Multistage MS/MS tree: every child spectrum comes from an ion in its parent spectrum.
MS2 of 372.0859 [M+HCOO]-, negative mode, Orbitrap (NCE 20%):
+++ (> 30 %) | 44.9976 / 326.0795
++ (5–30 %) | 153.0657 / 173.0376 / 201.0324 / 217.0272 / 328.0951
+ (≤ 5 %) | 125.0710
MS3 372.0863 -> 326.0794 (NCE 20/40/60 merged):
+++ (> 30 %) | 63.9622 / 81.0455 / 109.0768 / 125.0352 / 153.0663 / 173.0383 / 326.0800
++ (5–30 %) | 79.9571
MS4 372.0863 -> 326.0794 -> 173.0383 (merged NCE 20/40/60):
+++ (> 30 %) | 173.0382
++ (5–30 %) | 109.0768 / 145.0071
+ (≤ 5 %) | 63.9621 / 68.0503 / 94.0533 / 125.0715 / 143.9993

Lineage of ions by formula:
C14H18N3O7S- -(CH2O2)-> C13H16N3O5S- -(C7H7NO3)-> C6H9N2O2S-
{"formula": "C13H17N3O5S", "smiles": "Cc1noc(C)c1COC(=O)C1=CN(CC)S(=O)(=O)N=C1C", "name": "(3,5-DIMETHYL-4-ISOXAZOLYL)METHYL 2-ETHYL-5-METHYL-2H-1,2,6-THIADIAZINE-4-CARBOXYLATE 1,1-DIOXIDE"}
